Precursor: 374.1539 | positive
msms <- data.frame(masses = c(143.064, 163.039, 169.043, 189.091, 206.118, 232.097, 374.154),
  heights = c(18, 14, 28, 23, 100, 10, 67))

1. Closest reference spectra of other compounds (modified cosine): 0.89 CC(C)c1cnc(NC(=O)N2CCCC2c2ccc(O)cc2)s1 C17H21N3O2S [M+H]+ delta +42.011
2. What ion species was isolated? [M+H]+
3. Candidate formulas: C19H23N3O3S (+1.6 ppm), C13H25F2N3O5S (-4.5 ppm), C19H26ClF2NS (+6.3 ppm), C16H24ClF4NO2 (+9.3 ppm); 88 CHNOPSFCl formulas within 10 ppm
4. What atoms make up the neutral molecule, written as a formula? C19H23N3O3S
5. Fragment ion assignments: 232.097 C13H14NO3+, 206.118 C12H16NO2+, 189.091 C12H13O2+, 169.043 C7H9N2OS+, 143.064 C6H11N2S+
6. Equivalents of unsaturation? 10
7. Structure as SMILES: CCCc1csc(NC(=O)N2CCCC2c2ccc3c(c2)OCCO3)n1
8. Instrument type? Bruker timsTOF Pro 2
9. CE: 20 eV
10. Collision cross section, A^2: 190.2
